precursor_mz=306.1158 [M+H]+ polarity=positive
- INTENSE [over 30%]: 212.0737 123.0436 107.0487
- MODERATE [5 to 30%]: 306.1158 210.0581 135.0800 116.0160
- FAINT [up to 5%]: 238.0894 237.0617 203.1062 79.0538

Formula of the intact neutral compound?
C16H19NO3S
Annotation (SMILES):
Cc1cc(C(=O)N2CCSC(c3ccco3)CC2)c(C)o1
MS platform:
Orbitrap ID-X
Collision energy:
15% (normalized)
